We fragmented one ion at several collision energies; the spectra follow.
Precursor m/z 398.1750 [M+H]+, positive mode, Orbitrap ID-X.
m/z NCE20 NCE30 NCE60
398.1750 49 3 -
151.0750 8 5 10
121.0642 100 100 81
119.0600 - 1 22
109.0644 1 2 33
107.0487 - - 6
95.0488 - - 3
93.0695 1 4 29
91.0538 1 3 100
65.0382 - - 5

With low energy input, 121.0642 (C8H9O+) is the prominent product ion; with high energy input, 91.0538 (C7H7+) is.
What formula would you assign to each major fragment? 121.0642 C8H9O+, 109.0644 C7H9O+, 93.0695 C7H9+, 91.0538 C7H7+
Empirical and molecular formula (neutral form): C26H23NO3
Identify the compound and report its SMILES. COc1ccccc1Cn1cc(C(=O)c2ccc(C)c(C)c2)c(=O)c2ccccc21
